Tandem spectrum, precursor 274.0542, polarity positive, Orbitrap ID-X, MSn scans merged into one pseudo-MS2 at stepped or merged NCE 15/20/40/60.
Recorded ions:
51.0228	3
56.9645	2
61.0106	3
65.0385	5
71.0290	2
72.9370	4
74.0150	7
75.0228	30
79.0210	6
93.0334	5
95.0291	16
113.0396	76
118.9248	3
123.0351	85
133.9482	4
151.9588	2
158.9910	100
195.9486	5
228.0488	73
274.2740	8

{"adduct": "[M+H]+", "formula": "C11H12FNO4S", "smiles": "O=C(O)C1CCCN1S(=O)(=O)c1ccc(F)cc1", "name": "1-[(4-fluorophenyl)sulfonyl]-2-pyrrolidinecarboxylic acid"}
